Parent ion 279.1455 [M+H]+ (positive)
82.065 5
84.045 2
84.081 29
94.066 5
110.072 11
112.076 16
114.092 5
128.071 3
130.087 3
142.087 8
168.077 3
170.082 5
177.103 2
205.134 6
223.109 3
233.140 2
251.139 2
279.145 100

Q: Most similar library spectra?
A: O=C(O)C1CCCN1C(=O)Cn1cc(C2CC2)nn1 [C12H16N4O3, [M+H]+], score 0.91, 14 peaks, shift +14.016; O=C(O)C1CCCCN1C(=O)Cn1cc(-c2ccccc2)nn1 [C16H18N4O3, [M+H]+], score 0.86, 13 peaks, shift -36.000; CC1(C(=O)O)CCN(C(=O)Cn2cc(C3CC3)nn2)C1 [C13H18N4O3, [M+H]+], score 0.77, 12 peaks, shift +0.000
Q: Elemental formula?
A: C13H18N4O3
Q: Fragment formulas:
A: 142.087 C7H12NO2+, 112.076 C6H10NO+, 110.072 C5H8N3+, 94.066 C6H8N+, 84.081 C5H10N+
Q: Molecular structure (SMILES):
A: O=C(O)C1CCCCN1C(=O)Cn1cc(C2CC2)nn1
Q: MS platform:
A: Bruker timsTOF Pro 2
Q: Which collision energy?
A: 20/40/60 eV combined
Q: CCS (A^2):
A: 167.6
